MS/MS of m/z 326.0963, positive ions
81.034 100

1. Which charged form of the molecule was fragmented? [M+H]+
2. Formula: C17H15N3O2S
3. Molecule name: 4-({3-[(furan-2-yl)methyl]-4-oxo-3,4-dihydroquinazolin-2-yl}sulfanyl)butanenitrile
4. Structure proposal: N#CCCCSc1nc2ccccc2c(=O)n1Cc1ccco1
5. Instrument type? Bruker timsTOF Pro 2
6. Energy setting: 40 eV
7. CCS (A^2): 169.1
